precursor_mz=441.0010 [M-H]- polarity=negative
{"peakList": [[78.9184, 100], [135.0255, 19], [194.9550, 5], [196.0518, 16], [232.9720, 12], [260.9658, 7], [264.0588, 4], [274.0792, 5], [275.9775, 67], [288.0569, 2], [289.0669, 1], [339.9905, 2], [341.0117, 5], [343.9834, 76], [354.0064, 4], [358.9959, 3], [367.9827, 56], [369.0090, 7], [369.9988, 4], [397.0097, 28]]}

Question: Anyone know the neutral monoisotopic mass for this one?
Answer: 442.0077
Question: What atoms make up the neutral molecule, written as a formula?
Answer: C19H12BrFN4O3
Question: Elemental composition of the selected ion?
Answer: C19H11BrFN4O3-
Question: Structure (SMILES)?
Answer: O=C(O)CCc1nc2ccc(Br)cc2c2nc(=O)c(-c3ccc(F)cc3)nn12
Question: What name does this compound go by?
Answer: 3-[10-bromo-3-(4-fluorophenyl)-2-oxo-2H-[1,2,4]triazino[2,3-c]quinazolin-6-yl]propanoic acid
Question: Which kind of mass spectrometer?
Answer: Bruker timsTOF Pro 2
Question: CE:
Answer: 40 eV
Question: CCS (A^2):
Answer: 192.1
